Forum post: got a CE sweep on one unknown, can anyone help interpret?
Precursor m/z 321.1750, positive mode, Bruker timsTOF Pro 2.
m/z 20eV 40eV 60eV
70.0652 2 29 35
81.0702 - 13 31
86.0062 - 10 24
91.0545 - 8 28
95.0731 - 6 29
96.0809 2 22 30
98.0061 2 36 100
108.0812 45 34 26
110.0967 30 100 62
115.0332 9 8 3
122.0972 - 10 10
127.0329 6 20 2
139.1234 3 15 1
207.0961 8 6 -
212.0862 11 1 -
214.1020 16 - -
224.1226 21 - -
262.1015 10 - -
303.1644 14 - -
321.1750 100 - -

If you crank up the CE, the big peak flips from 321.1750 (C16H25N4OS+) to 98.0061 (C4H4NS+).
Adduct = [M+H]+
Fragments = 303.1644 C16H23N4S+; 224.1226 C11H18N3S+; 212.0862 C9H14N3OS+; 139.1234 C8H15N2+; 127.0329 C5H7N2S+; 122.0972 C8H12N+; 110.0967 C7H12N+; 108.0812 C7H10N+
Formula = C16H24N4OS
Smiles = s1ccnc1CN(C(=O)CNC1CC1)C1CC12CCNCC2
